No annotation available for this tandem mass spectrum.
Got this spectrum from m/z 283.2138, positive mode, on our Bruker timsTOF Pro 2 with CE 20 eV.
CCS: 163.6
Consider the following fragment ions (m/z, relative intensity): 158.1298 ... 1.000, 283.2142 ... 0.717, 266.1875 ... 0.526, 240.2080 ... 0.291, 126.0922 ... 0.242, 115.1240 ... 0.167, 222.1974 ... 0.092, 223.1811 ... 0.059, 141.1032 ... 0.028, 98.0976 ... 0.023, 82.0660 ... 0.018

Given [M+H]+, one obtains M = 283.2138 - 1.0073 = 282.2065 Da.
10 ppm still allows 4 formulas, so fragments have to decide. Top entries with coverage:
C14H26N4O2 +3.4 ppm, 91%
C9H27ClN8 +6.4 ppm, 0%
C9H24F2N8 -9.5 ppm, 4%
The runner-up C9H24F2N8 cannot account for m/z 158.1298, which C14H26N4O2 explains as C7H16N3O+.
Fragment-based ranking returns C14H26N4O2; error = +3.4 ppm, RDBE = 4.
Reading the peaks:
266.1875 C14H24N3O2+, loss of ammonia (H3N)
240.2080 C13H26N3O+, loss of isocyanic acid (CHNO)
223.1811 C13H23N2O+, loss of CH4N2O
222.1974 C13H24N3+, loss of CH3NO2
158.1298 C7H16N3O+, loss of C7H11NO
126.0922 C7H12NO+, loss of C7H15N3O
115.1240 C6H15N2+, loss of C8H12N2O2
Annotated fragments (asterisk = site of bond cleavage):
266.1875 *C(=O)NCC1CCCCN1C(=O)CC1CCNCC1
240.2080 *NCC1CCCCN1C(=O)CC1CCNCC1
223.1811 *CC1CCCCN1C(=O)CC1CCNCC1
158.1298 *N1CCCCC1CNC(N)=O
Formula C14H26N4O2 - structure NC(=O)NCC1CCCCN1C(=O)CC1CCNCC1.
Closely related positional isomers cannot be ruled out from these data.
